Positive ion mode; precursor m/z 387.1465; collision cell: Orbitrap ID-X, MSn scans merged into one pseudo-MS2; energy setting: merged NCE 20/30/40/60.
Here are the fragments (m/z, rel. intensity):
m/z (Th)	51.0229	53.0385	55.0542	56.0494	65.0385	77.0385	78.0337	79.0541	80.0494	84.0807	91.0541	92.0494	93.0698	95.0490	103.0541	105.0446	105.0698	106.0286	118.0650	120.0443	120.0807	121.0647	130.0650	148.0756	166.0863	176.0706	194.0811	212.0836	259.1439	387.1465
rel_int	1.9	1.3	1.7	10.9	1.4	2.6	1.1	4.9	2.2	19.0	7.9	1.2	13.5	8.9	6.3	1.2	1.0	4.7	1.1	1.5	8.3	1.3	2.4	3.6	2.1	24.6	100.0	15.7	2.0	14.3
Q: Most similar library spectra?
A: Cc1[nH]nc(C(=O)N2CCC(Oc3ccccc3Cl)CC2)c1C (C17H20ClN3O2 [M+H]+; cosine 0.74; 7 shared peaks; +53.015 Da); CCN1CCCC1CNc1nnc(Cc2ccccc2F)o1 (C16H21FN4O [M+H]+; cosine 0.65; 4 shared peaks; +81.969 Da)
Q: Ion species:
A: [M+H]+
Q: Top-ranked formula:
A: C21H23ClN2O3
Q: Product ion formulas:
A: 212.0836 C11H15ClNO+, 176.0706 C10H10NO2+, 120.0807 C8H10N+, 95.0490 C6H7O+, 93.0698 C7H9+, 91.0541 C7H7+, 84.0807 C5H10N+, 56.0494 C3H6N+
Q: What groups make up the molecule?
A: amide, benzene ring, pyridine, piperidine, aryl chloride
Q: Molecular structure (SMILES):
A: O=C(c1cc2c([nH]c1=O)CCCC2)N1CCCC(Oc2ccccc2Cl)C1
Q: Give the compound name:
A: 3-[3-(2-chlorophenoxy)piperidine-1-carbonyl]-1,2,5,6,7,8-hexahydroquinolin-2-one
